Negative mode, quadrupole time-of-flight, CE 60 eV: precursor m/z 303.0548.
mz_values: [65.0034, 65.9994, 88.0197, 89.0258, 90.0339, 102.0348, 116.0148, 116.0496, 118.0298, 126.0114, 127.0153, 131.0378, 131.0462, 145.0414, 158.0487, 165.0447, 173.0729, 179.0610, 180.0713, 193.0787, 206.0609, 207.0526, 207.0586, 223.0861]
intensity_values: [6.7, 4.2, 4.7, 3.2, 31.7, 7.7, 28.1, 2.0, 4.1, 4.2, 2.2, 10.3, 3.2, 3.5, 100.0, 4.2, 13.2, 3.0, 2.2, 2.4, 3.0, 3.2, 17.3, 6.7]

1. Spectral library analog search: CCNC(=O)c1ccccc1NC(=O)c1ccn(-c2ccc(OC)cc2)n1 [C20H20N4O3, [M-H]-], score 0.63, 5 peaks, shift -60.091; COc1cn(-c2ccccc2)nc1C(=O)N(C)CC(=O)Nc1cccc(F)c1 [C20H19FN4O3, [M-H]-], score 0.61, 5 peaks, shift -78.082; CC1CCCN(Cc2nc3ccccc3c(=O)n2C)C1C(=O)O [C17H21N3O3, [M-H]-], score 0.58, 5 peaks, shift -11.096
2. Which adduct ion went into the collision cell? [M-H]-
3. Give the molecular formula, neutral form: C15H13ClN2O3
4. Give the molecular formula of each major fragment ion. 206.0609 C14H8NO-; 126.0114 C6H5ClN-; 118.0298 C7H4NO-; 116.0148 C7H2NO-; 102.0348 C7H4N-; 90.0339 C6H4N-; 88.0197 C6H2N-
5. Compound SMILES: CNc1ccccc1C(=O)Nc1ccc(Cl)c(C(=O)O)c1
6. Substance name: 2-chloro-5-[2-(methylamino)benzamido]benzoic acid
